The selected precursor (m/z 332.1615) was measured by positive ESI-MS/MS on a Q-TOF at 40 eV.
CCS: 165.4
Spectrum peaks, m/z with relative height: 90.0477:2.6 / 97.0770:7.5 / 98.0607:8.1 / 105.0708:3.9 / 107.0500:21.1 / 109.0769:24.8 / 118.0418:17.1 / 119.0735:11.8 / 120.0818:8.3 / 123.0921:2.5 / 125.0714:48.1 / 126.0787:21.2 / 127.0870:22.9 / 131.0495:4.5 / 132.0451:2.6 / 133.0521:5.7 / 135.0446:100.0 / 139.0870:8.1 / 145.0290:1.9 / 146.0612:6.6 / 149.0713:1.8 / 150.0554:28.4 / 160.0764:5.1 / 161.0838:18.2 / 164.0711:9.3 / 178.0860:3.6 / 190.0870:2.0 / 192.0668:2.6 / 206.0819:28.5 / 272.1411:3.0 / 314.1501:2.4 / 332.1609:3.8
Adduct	[M+H]+
Formula	C17H21N3O4
Smiles	Cc1nn(C)c(C)c1OCC(=O)N(C)Cc1ccc(C(=O)O)cc1
